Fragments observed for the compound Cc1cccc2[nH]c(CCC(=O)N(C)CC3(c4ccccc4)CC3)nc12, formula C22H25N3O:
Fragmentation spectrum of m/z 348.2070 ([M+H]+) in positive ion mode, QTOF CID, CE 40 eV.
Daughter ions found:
strong (>30%): 187.087 [C11H11N2O+] 145.077 [C9H9N2+]
medium (5-30%): 131.086 [C10H11+] 103.055 [C8H7+] 159.093 [C10H11N2+] 91.055 [C7H7+]
weak (<5%): 129.071 [C10H9+]
